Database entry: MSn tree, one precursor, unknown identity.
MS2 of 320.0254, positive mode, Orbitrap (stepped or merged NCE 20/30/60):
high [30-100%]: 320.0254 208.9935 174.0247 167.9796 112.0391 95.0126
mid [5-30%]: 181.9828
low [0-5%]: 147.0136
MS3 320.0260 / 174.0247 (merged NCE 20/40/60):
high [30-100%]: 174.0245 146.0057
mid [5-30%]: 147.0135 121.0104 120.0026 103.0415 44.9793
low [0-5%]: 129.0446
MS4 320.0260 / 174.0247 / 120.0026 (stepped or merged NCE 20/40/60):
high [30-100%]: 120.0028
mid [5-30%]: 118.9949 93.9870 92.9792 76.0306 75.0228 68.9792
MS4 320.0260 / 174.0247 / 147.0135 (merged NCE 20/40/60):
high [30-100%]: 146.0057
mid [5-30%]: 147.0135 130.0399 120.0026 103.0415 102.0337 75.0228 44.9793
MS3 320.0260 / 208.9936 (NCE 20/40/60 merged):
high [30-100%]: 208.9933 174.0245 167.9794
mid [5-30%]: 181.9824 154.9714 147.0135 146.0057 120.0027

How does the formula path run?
C14H11ClN3O2S+, minus C5H5ClNO2 gives C9H6N2S+, minus C2H2N2 gives C7H4S+
C14H11ClN3O2S+, minus C5H5ClNO2 gives C9H6N2S+, minus CHN gives C8H5NS+
C14H11ClN3O2S+, minus C5H5NO2 gives C9H6ClN2S+
- Give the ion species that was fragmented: [M+H]+
- So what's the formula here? C14H10ClN3O2S
- Best-matching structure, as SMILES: O=C(NNc1nc(-c2ccc(Cl)cc2)cs1)c1ccco1
